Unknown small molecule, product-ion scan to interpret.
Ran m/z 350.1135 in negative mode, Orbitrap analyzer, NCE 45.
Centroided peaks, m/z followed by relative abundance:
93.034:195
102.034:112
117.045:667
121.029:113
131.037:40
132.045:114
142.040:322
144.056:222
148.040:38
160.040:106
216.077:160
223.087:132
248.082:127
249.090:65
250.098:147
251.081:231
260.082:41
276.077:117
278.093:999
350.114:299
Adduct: [M-H]-
Fragments: 278.093 C16H12N3O2-, 276.077 C16H10N3O2-, 250.098 C15H12N3O-, 248.082 C15H10N3O-, 216.077 C11H10N3O2-, 144.056 C8H6N3-, 142.040 C8H4N3-, 93.034 C6H5O-
Neutral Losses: C3H6O2 (C3H6O2 (methyl acetate or propionic acid)) to 276.077
Formula: C19H17N3O4
Smiles: CCOC(=O)c1nc(NCc2ccc3c(c2)OCO3)c2ccccc2n1
Name: ETHYL 4-{[(2H-1,3-BENZODIOXOL-5-YL)METHYL]AMINO}QUINAZOLINE-2-CARBOXYLATE
